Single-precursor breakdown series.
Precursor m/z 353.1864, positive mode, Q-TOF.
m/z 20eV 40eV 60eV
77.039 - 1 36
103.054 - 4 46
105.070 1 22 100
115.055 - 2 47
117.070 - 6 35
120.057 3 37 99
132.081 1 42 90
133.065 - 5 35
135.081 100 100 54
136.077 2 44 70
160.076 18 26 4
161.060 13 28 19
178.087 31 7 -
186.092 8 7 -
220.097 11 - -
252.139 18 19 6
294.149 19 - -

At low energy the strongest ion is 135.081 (C9H11O+), but at high energy 105.070 (C8H9+) outgrows it.
What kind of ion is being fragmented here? [M+H]+
Annotate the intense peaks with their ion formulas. 294.149 C19H20NO2+; 252.139 C17H18NO+; 220.097 C12H14NO3+; 178.087 C10H12NO2+; 161.060 C10H9O2+; 160.076 C10H10NO+; 136.077 C8H10NO+; 135.081 C9H11O+
Q: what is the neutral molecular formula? C21H24N2O3
Suggested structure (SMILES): COc1ccc(C(CC(=O)Nc2ccc3c(c2)CCC3)NC(C)=O)cc1
